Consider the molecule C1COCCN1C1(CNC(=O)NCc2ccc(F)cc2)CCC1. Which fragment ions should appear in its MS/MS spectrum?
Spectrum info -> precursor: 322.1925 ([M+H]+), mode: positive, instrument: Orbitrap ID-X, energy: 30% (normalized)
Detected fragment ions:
> 30 %: [322.1928	235.1244	197.1285	171.1493	154.1226	84.0807]
5–30 %: [88.0756	67.0541]
≤ 5 %: [126.0913]
